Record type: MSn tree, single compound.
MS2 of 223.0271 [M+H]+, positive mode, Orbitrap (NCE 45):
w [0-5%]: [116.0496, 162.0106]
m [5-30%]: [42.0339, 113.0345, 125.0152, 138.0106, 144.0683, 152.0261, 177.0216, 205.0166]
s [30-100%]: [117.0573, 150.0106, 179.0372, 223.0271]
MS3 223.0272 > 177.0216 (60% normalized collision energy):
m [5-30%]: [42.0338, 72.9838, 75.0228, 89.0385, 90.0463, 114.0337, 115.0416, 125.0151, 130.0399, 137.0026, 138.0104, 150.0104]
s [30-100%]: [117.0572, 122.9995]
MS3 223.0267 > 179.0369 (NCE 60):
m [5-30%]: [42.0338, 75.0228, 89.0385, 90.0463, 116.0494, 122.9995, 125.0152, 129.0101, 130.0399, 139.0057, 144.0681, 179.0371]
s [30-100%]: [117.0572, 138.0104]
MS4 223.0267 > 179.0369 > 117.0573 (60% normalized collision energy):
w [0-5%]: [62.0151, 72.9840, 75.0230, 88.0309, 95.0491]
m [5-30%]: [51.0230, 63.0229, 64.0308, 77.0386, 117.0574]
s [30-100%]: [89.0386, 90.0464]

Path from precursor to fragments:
C10H8ClN2O2+ -(CH2O2)-> C9H6ClN2+
C10H8ClN2O2+ -(CO2)-> C9H8ClN2+
Q: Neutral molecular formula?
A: C10H7ClN2O2
Q: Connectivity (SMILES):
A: O=C(O)c1cncn1-c1ccccc1Cl
